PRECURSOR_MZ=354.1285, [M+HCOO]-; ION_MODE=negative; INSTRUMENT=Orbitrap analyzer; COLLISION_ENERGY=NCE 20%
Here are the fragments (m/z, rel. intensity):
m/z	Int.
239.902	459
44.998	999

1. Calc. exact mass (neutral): 309.1300
2. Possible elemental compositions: C18H19N3S (+1.1 ppm), C15H20FN3OS (-2.6 ppm), C9H19F4N3O4 (-2.8 ppm), C16H21FNO2P (+2.9 ppm), C7H19ClF3N7O (+3.6 ppm); 16 CHNOPSFCl formulas within 5 ppm
3. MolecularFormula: C18H19N3S
